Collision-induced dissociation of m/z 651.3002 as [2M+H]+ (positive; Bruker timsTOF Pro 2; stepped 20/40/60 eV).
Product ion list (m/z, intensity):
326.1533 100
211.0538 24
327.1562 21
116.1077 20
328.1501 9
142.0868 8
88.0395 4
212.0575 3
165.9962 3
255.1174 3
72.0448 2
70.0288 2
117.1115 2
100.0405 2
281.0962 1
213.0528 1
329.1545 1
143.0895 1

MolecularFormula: C15H23N3O3S. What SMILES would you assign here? C1CN(C(=O)Nc2cc(C(=O)NCC)sc2C)C(CC)CO1.
